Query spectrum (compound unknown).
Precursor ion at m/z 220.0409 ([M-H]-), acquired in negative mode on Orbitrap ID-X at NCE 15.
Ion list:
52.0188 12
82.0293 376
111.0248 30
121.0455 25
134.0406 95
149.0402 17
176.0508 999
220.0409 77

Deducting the [M-H]- adduct from the precursor gives 220.0409 + 1.0073 = 221.0482 Da.
Got 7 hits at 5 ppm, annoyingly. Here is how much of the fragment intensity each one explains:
C6H9ClFN5O +1.0 ppm, 27%
C5H9FN5O2P +1.8 ppm, 33%
C9H10F3NS -1.9 ppm, 8%
C14H7NO2 +2.3 ppm, 25%
C11H8FNO3 -2.9 ppm, 100%
Result: C11H8FNO3 explains the most MS/MS signal at -2.9 ppm, RDBE 8.
Fragments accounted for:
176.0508 C10H7FNO-, loss of carbon dioxide (CO2)
134.0406 C8H5FN-, loss of C3H2O3
82.0293 C4H4NO-, loss of C7H3FO2
Substructures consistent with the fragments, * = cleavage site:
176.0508 *c1c(-c2ccc(F)cc2)noc1C
82.0293 *c1noc(C)c1*
The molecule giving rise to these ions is Cc1onc(-c2ccc(F)cc2)c1C(=O)O (C11H8FNO3).
